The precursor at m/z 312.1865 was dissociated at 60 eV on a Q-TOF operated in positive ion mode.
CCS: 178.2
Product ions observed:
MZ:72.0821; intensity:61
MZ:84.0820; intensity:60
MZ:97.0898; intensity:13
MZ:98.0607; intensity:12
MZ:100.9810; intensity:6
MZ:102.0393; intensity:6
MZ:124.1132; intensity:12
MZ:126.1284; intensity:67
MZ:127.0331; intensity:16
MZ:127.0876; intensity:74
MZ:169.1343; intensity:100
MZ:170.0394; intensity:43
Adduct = [M+H]+
Neutral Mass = 311.1780
Precursor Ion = C14H26N5OS+
Fragments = 169.1343 C9H17N2O+, 127.0876 C6H11N2O+, 126.1284 C8H16N+
Formula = C14H25N5OS
Rdbe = 5
Groups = tertiary amine, urea, pyrrolidine
Smiles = CCC(CNC(=O)Nc1nnc(C(C)C)s1)N1CCCC1
